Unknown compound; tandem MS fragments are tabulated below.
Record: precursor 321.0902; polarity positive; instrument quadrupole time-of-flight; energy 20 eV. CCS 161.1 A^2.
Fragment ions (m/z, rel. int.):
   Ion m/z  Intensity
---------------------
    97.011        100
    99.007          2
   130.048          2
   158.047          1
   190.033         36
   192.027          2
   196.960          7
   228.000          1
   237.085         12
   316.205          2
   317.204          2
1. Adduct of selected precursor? [M+H]+
2. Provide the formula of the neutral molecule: C15H16N2O4S
3. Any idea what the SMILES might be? O=C(O)C1CN(C(=O)c2cccn2Cc2cccs2)CCO1
